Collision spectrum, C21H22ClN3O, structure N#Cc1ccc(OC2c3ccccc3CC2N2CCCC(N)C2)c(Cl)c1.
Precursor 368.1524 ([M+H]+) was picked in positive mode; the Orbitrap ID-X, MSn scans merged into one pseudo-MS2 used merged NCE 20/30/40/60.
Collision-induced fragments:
# mass;I
84.0807;999
57.0573;589
116.0620;484
351.1258;391
198.1279;385
215.1547;217
100.0995;200
115.0542;159
368.1526;150
56.0494;139
199.1357;135
129.0699;89
